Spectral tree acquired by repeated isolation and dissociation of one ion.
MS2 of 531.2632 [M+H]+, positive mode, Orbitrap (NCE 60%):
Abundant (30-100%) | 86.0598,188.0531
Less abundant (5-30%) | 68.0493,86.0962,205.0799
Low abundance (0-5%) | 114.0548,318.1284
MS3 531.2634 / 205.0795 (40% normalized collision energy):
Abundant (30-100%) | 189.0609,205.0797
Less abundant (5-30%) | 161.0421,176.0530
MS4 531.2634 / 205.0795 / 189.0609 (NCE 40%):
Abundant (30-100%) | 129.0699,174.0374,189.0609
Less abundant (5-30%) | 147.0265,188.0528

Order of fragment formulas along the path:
C27H39N4O5S+, minus C16H26N2O5 gives C11H13N2S+, minus H2N gives C11H11NS+
{"formula": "C27H38N4O5S", "smiles": "Cc1ncsc1-c1ccc(CNC(=O)C2CC(O)CN2C(=O)C(NC(=O)OC(C)(C)C)C(C)(C)C)cc1", "name": "(S,R,S)-AHPC-Boc"}
